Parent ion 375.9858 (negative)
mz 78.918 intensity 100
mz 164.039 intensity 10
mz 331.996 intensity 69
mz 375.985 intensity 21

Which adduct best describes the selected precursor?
[M-H]-
Theoretical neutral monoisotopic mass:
376.9933
Which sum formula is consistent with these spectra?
C13H16BrNO5S
Propose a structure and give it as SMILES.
Cc1c(C(=O)O)cc(Br)cc1S(=O)(=O)NCC1CCCO1
Instrument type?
Bruker timsTOF Pro 2
Collision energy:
stepped 20/40/60 eV
Collision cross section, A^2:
170.8
